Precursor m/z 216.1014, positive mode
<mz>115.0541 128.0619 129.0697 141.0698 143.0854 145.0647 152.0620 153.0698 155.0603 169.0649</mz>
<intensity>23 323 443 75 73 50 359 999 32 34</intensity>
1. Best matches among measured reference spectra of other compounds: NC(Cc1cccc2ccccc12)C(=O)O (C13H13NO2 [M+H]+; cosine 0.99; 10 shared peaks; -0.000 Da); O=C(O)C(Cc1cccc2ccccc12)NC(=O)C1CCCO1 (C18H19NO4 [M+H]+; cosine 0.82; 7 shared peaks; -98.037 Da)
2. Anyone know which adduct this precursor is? [M+H]+
3. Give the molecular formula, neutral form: C13H13NO2
4. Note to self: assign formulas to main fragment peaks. 153.0698 C12H9+; 152.0620 C12H8+; 141.0698 C11H9+; 129.0697 C10H9+; 128.0619 C10H8+
5. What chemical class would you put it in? Benzenoids / Naphthalenes
6. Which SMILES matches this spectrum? c1cc2ccccc2cc1CC(N)C(=O)O
7. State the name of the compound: 3-(2-Naphthyl)-L-alanine
8. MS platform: Orbitrap ID-X
9. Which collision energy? 60% (normalized)
